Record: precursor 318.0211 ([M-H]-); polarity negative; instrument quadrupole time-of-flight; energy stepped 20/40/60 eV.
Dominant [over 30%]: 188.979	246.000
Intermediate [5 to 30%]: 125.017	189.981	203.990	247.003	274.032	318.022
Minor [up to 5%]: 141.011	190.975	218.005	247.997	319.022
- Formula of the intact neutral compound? C12H14ClNO5S
- Main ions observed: 246.000 C9H9ClNO3S-, 188.979 C7H6ClO2S-, 125.017 C7H6Cl-
- If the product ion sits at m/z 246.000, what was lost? C3H4O2
- Present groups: carboxylic acid; alcohol; sulfonamide; benzene ring; aryl chloride
- Assigned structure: Cc1c(Cl)cc(S(=O)(=O)N2CCC2CO)cc1C(=O)O
- Record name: 3-chloro-5-{[2-(hydroxymethyl)azetidin-1-yl]sulfonyl}-2-methylbenzoic acid
